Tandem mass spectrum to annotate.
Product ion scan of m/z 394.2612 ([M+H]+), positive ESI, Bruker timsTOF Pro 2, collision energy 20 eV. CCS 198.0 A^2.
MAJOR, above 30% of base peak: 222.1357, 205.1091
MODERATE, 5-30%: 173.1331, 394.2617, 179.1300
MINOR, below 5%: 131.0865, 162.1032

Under [M+H]+, neutral M equals 394.2612 - 1.0073 = 393.2539 Da.
Even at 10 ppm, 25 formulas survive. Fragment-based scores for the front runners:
C20H32FN5O2 -0.2 ppm, 99%
C23H31N5O +2.7 ppm, 99%
C23H39NS2 +3.9 ppm, 95%
C20H35N5OS -5.9 ppm, 99%
Coverage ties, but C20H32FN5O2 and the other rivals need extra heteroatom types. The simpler C23H31N5O is right (+2.7 ppm; RDBE 11).
The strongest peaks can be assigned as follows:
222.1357 C10H16N5O+, loss of C13H16
205.1091 C10H13N4O+, loss of C13H19N
179.1300 C9H15N4+, loss of C14H17NO
173.1331 C13H17+, loss of C10H15N5O
Fragmentation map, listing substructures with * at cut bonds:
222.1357 *NC(=O)NC1CCN(c2cccnn2)CC1
205.1091 *C(=O)NC1CCN(c2cccnn2)CC1
179.1300 *NC1CCN(c2cccnn2)CC1
173.1331 *C1CCCc2ccc(C(C)C)cc21
Record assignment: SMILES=CC(C)c1ccc2c(c1)C(NC(=O)NC1CCN(c3cccnn3)CC1)CCC2; formula=C23H31N5O
